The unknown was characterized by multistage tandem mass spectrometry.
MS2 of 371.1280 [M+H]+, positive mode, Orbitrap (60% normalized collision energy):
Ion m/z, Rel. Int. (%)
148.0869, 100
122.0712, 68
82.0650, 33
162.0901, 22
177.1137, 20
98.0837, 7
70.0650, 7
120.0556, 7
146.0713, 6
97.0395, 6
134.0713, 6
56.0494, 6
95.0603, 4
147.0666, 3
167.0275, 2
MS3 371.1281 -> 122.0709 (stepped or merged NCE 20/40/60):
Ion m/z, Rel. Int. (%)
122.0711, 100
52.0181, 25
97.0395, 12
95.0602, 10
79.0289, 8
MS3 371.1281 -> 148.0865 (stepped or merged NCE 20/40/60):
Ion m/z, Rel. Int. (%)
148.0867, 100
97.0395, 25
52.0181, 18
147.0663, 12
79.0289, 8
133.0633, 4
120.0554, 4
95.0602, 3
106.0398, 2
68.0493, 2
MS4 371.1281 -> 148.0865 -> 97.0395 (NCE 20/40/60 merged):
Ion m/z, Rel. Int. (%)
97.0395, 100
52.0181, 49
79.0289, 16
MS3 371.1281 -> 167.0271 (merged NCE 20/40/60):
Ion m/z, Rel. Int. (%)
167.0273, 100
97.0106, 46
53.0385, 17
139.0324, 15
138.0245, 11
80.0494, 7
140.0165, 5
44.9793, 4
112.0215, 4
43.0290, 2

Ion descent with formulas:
C17H19N6O2S+ -(C11H11N3O2S)-> C6H8N3+
C17H19N6O2S+ -(C9H9N3O2S)-> C8H10N3+
C17H19N6O2S+ -(C10H12N4O)-> C7H7N2OS+
Neutral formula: C17H18N6O2S
Inferred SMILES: O=C(CN1CCN(c2cnccn2)CC1)Nc1nc(-c2ccco2)cs1
